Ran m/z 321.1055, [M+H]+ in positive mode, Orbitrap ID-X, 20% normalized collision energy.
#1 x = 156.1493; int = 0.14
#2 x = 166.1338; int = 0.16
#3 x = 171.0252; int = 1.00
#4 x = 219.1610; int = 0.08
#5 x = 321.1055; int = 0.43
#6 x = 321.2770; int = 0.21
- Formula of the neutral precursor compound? C16H14F2N2O3
- Major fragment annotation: 171.0252 C8H5F2O2+
